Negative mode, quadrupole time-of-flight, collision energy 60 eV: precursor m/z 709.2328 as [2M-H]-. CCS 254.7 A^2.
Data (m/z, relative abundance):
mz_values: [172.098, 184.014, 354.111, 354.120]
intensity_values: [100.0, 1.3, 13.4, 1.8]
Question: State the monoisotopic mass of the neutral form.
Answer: 355.1187
Question: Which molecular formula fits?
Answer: C17H22ClNO5
Question: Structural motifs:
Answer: carboxylic acid, amide, methoxy, benzene ring, aryl chloride
Question: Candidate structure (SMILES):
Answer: COc1ccc(Cl)cc1CC(=O)NCC(C(=O)O)C1CCOCC1
